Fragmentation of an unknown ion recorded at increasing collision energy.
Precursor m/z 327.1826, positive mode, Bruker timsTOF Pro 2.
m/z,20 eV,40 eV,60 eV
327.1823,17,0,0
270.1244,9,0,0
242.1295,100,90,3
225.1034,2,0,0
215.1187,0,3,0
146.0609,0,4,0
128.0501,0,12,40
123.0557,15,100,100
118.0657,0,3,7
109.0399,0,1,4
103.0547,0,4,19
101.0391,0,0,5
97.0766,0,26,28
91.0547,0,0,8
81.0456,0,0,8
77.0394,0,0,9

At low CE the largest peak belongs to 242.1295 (C14H16N3O+); by high CE, 123.0557 (C6H7N2O+) is largest.
Fragmented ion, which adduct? [M+H]+
Which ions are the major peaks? 242.1295 C14H16N3O+, 128.0501 C9H6N+, 123.0557 C6H7N2O+, 103.0547 C8H7+, 97.0766 C5H9N2+
Molecular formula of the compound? C18H22N4O2
Enter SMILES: Cc1cc(C(=O)NC(Cc2ccccc2)C(=O)NC2CC2)n(C)n1
Name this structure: N-cyclopropyl-2-[(1,3-dimethyl-1H-pyrazol-5-yl)formamido]-3-phenylpropanamide
